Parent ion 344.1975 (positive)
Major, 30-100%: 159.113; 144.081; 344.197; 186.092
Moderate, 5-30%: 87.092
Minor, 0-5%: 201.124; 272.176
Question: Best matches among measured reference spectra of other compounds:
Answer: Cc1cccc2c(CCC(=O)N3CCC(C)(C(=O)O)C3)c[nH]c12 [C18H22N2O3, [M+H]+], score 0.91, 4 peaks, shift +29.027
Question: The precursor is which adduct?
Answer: [M+H]+
Question: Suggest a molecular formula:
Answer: C19H25N3O3
Question: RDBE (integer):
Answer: 9
Question: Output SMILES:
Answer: Cc1ccc2[nH]cc(CCC(=O)N3CCN(C(=O)C(C)O)CC3)c2c1
Question: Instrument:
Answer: Bruker timsTOF Pro 2
Question: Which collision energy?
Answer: 20 eV
Question: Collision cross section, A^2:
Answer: 174.9
